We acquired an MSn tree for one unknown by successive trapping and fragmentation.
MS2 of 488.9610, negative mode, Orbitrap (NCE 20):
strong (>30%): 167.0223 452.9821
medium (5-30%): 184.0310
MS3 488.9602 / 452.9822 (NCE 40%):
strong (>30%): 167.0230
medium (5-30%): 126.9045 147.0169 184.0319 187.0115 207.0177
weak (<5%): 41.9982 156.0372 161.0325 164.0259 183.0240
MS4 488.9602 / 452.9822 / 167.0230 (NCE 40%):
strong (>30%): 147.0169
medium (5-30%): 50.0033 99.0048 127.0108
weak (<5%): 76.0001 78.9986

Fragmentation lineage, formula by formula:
C14H11ClF4IN4O-, minus ClH gives C14H10F4IN4O-, minus C9H7IN2O gives C5H3F4N2-
Give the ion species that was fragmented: [M+Cl]-. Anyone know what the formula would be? C14H11F4IN4O. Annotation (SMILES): O=C(Cn1nc(C(F)F)cc1C(F)F)NN=Cc1cccc(I)c1.
